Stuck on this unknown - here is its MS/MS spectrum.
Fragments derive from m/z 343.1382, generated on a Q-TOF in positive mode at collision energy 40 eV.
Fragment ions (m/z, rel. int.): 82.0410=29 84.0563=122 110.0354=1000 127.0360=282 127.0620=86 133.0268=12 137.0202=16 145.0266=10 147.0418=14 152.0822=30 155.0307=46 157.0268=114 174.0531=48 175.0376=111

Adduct [M+H]+ -> M = 343.1382 - 1.0073 = 342.1309 Da
Elemental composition C15H17F3N4O2 (+1.6 ppm, RDBE 8), picked from 68 formulas within 10 ppm.
Candidate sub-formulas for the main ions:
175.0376 C8H6F3O+, loss of C7H12N4O
174.0531 C8H7F3N+, loss of C7H11N3O2
157.0268 C8H4F3+, loss of C7H14N4O2
155.0307 C8H5F2O+, loss of C7H13FN4O
127.0620 C4H7N4O+, loss of C11H11F3O
110.0354 C4H4N3O+, loss of C11H14F3NO
84.0563 C3H6N3+, loss of C12H12F3NO2
These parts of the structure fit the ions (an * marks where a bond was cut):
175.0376 *C(CO)c1cc(F)c(F)c(F)c1
174.0531 *CC(N*)c1cc(F)c(F)c(F)c1
157.0268 *CC(*)c1cc(F)c(F)c(F)c1
127.0620 *NC(=O)Nc1ccnn1*
Note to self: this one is CC(C)n1nccc1NC(=O)NC(CO)c1cc(F)c(F)c(F)c1, C15H17F3N4O2.
